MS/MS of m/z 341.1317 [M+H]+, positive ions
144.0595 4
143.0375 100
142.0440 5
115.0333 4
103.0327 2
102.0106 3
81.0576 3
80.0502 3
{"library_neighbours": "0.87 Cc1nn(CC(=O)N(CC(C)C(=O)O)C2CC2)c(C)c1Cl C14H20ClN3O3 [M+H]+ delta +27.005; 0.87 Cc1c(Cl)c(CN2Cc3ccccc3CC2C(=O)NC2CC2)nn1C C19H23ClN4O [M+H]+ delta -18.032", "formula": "C14H21ClN6S", "fragments": "144.0595 C5H10N3S+, 143.0375 C6H8ClN2+, 142.0440 C5H8N3S+, 115.0333 C4H7N2S+, 81.0576 C5H7N+, 80.0502 C5H6N+", "groups": "tertiary amine; piperazine; pyrazole; aryl chloride", "smiles": "CCc1nsc(N2CCN(Cc3c(Cl)c(C)nn3C)CC2)n1", "name": "1-[(4-chloro-1,3-dimethyl-1H-pyrazol-5-yl)methyl]-4-(3-ethyl-1,2,4-thiadiazol-5-yl)piperazine", "instrument": "Bruker timsTOF Pro 2", "collision_energy": "60 eV", "ccs": "185.8"}
